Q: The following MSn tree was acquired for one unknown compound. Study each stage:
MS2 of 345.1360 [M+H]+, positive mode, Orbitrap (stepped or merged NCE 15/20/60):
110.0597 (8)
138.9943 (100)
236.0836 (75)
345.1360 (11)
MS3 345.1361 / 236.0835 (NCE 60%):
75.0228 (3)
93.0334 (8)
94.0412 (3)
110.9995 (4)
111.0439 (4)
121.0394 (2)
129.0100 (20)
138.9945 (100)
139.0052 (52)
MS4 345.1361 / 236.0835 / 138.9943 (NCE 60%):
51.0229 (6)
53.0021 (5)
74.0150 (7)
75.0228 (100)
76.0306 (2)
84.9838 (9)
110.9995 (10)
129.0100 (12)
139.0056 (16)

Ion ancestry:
C19H22ClN2O2+, minus C6H7NO gives C13H15ClNO+, minus C6H11N gives C7H4ClO+
Molecular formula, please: C19H21ClN2O2. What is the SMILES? Cc1cccnc1OCC1CCN(C(=O)c2ccccc2Cl)CC1.
